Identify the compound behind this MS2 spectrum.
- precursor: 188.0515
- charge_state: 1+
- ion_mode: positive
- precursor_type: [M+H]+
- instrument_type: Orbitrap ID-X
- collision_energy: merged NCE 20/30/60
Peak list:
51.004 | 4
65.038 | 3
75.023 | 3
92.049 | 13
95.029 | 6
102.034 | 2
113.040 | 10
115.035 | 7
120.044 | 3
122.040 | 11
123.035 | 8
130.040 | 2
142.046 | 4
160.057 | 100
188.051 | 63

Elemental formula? C8H7F2NO2
Structure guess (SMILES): Cc1cc(C(=O)O)ncc1C(F)F
